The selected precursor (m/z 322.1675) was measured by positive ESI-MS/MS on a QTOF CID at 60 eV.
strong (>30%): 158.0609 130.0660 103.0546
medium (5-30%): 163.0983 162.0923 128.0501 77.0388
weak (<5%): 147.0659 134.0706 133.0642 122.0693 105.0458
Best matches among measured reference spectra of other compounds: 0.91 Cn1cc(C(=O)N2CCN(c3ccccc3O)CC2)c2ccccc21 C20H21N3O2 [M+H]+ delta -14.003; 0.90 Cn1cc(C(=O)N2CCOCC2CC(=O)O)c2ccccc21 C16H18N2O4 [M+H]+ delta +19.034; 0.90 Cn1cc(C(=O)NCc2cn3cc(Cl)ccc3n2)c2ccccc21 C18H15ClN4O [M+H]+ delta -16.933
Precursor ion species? [M+H]+
Determine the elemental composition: C18H19N5O
Determine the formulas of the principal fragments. 158.0609 C10H8NO+, 130.0660 C9H8N+, 77.0388 C6H5+
Functional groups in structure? amide; benzene ring; indole
Please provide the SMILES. CNc1cc2c(nn1)CCN(C(=O)c1cn(C)c3ccccc13)C2
